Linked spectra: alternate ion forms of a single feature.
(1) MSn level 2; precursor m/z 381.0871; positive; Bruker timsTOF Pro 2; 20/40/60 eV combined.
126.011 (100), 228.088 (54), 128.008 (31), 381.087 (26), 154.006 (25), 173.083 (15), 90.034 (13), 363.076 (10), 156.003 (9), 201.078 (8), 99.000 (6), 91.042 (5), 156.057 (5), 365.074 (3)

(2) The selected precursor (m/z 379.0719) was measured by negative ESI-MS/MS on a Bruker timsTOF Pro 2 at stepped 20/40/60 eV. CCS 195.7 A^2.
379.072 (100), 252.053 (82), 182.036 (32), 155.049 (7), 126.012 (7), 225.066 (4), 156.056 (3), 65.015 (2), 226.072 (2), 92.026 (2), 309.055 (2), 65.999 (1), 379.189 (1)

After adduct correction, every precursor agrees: 380.0798 from 381.0871 as [M+H]+, 380.0792 from 379.0719 as [M-H]-.
Q: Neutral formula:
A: C18H13ClN6O2
Q: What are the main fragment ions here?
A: from the [M-H]- precursor, 252.053 C12H6N5O2-; 126.012 C6H5ClN-
Q: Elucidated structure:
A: O=C(Cc1ccc(Cl)cn1)Nc1ccc(-n2ncc3c(=O)[nH]cnc32)cc1
